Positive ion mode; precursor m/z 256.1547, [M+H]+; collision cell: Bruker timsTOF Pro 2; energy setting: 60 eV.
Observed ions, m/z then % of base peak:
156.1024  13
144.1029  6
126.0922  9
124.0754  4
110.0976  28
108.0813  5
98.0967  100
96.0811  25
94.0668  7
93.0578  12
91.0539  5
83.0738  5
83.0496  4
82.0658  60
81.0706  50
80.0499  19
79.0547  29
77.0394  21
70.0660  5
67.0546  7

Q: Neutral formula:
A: C13H21NO4
Q: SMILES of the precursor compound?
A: CC1(C(=O)O)CCN(C(=O)C2CCCOC2)CC1
Q: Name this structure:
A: 4-methyl-1-(oxane-3-carbonyl)piperidine-4-carboxylic acid
